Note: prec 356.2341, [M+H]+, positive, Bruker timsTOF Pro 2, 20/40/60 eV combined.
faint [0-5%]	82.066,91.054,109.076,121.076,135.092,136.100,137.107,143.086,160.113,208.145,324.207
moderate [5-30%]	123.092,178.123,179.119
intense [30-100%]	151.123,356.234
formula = C21H29N3O2
smiles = CCc1nn(C)c(CC)c1CC(=O)N1CCC(CO)(c2ccccc2)C1
